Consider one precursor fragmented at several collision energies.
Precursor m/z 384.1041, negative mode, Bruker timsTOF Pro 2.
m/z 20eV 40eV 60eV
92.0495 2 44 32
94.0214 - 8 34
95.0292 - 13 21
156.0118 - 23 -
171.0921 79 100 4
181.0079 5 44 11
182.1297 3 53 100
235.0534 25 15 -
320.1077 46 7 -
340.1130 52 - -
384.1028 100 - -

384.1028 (C16H19FN3O5S-) rules the low-energy spectrum, and 182.1297 (C9H16N3O-) rules the high-energy one.
adduct: [M-H]-
fragments: 340.1130 C15H19FN3O3S-; 320.1077 C15H18N3O3S-; 182.1297 C9H16N3O-; 156.0118 C6H6NO2S-; 92.0495 C6H6N-
formula: C16H20FN3O5S
smiles: CC(C)N1C(=O)NC2CN(S(=O)(=O)c3ccc(C(=O)O)cc3F)CCC21
